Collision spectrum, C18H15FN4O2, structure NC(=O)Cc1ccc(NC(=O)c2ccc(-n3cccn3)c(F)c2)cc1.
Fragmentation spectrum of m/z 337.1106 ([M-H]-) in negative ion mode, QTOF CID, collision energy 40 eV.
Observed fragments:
114.035 60
132.046 16
134.041 4
141.046 97
161.052 100
175.051 3
293.100 4
337.111 7
